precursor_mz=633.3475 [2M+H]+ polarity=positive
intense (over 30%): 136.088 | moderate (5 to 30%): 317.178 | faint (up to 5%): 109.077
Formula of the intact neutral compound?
C17H21FN4O
Which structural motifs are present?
amide, secondary amine, benzene ring, pyrazole, aryl fluoride
What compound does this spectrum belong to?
N-ethyl-N-[(3-fluorophenyl)methyl]-1-methyl-1H,4H,5H,6H,7H-pyrazolo[4,3-c]pyridine-4-carboxamide
Can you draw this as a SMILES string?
CCN(Cc1cccc(F)c1)C(=O)C1NCCc2c1cnn2C
Instrument:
Bruker timsTOF Pro 2
Which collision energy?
60 eV
Collision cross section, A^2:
239.4
